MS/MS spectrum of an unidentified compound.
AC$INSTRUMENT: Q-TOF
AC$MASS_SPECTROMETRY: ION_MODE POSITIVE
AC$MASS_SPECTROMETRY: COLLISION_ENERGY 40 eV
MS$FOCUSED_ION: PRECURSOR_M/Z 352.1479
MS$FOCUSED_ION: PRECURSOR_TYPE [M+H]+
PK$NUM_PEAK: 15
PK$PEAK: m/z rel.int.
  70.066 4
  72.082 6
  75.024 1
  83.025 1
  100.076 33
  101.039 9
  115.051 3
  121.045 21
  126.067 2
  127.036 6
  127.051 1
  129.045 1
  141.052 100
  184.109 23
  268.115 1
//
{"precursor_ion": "C17H20F2N3O3+", "formula": "C17H19F2N3O3", "rdbe": "9", "groups": "amide, benzene ring, morpholine, aryl fluoride", "smiles": "Cc1noc(C2CN(C(=O)CCc3cc(F)ccc3F)CC(C)O2)n1"}
